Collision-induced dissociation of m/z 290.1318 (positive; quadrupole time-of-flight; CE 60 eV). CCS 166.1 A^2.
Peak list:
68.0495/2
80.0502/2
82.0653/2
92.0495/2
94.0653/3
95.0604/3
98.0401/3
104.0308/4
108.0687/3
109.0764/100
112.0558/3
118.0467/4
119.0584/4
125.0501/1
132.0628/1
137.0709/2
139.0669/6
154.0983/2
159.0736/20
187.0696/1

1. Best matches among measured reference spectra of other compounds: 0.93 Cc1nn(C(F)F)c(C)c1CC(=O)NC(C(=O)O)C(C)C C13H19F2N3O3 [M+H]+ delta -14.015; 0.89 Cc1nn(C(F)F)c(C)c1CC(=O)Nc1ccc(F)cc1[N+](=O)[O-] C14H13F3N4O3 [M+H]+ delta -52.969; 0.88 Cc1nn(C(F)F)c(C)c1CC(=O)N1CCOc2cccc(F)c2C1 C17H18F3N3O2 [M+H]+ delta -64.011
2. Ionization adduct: [M+H]+
3. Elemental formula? C12H17F2N3O3
4. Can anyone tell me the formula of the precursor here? C12H18F2N3O3+
5. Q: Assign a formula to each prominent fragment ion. 159.0736 C7H9F2N2+, 139.0669 C7H8FN2+, 109.0764 C6H9N2+
6. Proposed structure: Cc1nn(C(F)F)c(C)c1CC(=O)NC(C)(C)C(=O)O
